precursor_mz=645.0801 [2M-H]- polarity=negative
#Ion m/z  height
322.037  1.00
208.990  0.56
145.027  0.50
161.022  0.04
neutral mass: 323.0439
formula: C12H12F3NO4S
instrument: Bruker timsTOF Pro 2
collision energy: 20/40/60 eV combined
ccs: 220.0
